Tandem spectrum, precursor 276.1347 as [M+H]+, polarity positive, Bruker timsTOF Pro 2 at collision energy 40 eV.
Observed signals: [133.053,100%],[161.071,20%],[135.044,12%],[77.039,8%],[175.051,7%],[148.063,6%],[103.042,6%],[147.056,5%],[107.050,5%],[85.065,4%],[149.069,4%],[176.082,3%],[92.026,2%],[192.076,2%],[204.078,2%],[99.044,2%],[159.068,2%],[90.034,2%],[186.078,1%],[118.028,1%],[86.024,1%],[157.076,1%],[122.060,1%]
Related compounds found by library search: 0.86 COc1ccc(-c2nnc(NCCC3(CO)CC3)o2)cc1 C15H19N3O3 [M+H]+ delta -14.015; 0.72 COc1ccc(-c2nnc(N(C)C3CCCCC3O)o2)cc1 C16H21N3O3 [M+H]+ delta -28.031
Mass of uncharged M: 275.1270
Formula: C14H17N3O3
Deduced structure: N1(c2nnc(-c3ccc(OC)cc3)o2)CC(C)(OC)C1
